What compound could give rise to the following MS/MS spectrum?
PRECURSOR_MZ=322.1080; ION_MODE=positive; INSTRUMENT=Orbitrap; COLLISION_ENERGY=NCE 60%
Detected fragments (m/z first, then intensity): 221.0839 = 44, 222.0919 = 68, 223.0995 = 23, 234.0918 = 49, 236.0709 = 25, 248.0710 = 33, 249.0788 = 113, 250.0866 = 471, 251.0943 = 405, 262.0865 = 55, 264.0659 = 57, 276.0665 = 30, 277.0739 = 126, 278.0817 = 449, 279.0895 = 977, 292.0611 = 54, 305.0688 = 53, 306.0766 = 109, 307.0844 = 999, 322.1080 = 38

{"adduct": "[M]+", "formula": "C19H16NO4+", "class": "Protoberberine alkaloids and derivatives", "smiles": "c12cc(OC)c(O)cc1CC[n+]1cc3c4c(ccc3cc1-2)OCO4", "name": "Groenlandicine", "main_family": "Ranunculaceae"}
